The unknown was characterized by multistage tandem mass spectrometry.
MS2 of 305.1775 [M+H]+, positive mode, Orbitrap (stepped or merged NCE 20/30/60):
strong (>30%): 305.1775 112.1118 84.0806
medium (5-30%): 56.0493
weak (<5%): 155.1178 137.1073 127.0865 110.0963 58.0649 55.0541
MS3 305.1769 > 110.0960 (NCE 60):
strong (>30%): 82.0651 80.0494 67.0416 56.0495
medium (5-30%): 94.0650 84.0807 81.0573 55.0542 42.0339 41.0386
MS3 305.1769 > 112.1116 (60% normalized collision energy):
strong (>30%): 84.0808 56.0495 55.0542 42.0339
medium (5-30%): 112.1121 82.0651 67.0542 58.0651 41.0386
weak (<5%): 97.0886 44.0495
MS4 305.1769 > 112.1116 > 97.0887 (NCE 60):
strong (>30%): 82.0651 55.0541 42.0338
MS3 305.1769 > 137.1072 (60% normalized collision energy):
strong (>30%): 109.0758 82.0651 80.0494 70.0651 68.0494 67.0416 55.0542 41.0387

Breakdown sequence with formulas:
C16H22FN4O+ -(C9H10FN3O)-> C7H12N+
C16H22FN4O+ -(C9H8FN3O)-> C7H14N+ -(CH3)-> C6H11N+
Question: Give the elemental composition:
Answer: C16H21FN4O
Question: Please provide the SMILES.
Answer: CCN1CCCC1CNc1nnc(Cc2ccccc2F)o1
